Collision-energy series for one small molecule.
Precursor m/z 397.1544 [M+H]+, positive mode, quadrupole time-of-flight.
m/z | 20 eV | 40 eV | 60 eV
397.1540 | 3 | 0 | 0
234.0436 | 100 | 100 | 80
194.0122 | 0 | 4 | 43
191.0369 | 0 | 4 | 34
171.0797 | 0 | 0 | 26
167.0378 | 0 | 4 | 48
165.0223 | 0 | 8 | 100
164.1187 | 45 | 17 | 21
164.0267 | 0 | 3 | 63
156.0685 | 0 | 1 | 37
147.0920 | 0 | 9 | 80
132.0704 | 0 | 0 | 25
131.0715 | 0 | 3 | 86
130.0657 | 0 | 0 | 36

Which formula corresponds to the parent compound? C20H21ClN6O. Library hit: N-[1-(4-chlorophenyl)-5-methyl-1H-pyrazol-3-yl]-4-(pyrimidin-4-yl)piperidine-1-carboxamide. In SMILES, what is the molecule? Cc1cc(NC(=O)N2CCC(c3ccncn3)CC2)nn1-c1ccc(Cl)cc1.
